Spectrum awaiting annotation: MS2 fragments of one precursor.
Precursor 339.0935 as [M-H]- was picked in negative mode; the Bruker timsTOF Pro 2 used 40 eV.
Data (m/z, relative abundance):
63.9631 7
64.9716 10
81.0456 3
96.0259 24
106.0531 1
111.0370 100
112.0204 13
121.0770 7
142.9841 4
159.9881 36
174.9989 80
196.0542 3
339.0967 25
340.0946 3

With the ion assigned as [M-H]-, the free molecule has mass 339.0935 + 1.0073 = 340.1008.
Mass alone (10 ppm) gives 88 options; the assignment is C14H17FN4O3S, error +0.7 ppm, RDBE 8.
Fragment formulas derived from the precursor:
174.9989 C5H4FN2O2S-, loss of C9H12N2O
159.9881 C5H3FNO2S-, loss of C9H13N3O
121.0770 C7H9N2-, loss of C7H7FN2O3S
96.0259 C5H3FN-, loss of C9H13N3O3S
64.9716 HO2S-, loss of C14H15FN4O
The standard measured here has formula C14H17FN4O3S and structure Cn1ccnc1C1OCCC1CNS(=O)(=O)c1cncc(F)c1.
